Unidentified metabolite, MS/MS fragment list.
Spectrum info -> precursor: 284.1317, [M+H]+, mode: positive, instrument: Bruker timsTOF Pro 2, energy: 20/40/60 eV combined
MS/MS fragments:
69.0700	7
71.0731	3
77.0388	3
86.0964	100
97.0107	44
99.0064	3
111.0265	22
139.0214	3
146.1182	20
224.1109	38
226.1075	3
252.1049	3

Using [M+H]+, the arithmetic 284.1317 - 1.0073 gives 283.1244 Da for M.
10 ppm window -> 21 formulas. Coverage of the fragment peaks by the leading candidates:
C14H21NO3S +0.7 ppm, 98%
C8H22N5O2PS +4.4 ppm, 97%
C7H18FN7O2S +6.2 ppm, 97%
Equal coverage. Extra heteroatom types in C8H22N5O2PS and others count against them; C14H21NO3S stands (+0.7 ppm, RDBE 5).
My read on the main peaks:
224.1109 C12H18NOS+, loss of C2H4O2
146.1182 C7H16NO2+, loss of C7H6OS
111.0265 C6H7S+, loss of C8H15NO3
97.0107 C5H5S+, loss of C9H17NO3
86.0964 C5H12N+, loss of C9H10O3S
Substructure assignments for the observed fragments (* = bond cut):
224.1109 *C(NC(=O)CCc1ccsc1)C(C)(C)C
146.1182 *NC(C(=O)OC)C(C)(C)C
111.0265 *CCc1ccsc1
97.0107 *Cc1ccsc1
Hence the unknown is COC(=O)C(NC(=O)CCc1ccsc1)C(C)(C)C, corresponding to C14H21NO3S.
